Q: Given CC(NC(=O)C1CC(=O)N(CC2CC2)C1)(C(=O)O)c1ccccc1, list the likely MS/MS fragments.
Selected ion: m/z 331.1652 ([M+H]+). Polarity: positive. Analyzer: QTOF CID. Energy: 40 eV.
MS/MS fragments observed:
mz  intensity %  Ion
149.0601  20  C9H9O2+
129.0663  10  C5H9N2O2+
121.0653  25  C8H9O+
120.0811  55  C8H10N+
112.0399  24  C5H6NO2+
103.0548  100  C8H7+
84.0807  29  C5H10N+
84.0446  15  C4H6NO+
Collision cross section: 180.9
